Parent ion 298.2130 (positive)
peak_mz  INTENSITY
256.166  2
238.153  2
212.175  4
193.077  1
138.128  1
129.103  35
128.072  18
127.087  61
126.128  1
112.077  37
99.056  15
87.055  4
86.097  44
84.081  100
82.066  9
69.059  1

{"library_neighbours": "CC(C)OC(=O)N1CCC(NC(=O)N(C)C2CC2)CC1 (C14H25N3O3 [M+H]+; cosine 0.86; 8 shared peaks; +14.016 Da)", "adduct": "[M+H]+", "neutral_mass": "297.2052", "candidate_formulas": "C15H27N3O3 (+1.6 ppm), C9H28N7O2P (+5.1 ppm), C15H30ClF2N (+7.5 ppm), C13H26F3N3O (+9.8 ppm); 11 CHNOPSFCl formulas within 10 ppm", "formula": "C15H27N3O3", "name": "propan-2-yl 4-{[(cyclopropylmethyl)(methyl)carbamoyl]amino}piperidine-1-carboxylate", "smiles": "CC(C)OC(=O)N1CCC(NC(=O)N(C)CC2CC2)CC1", "instrument": "Bruker timsTOF Pro 2", "collision_energy": "40 eV", "ccs": "172.7"}
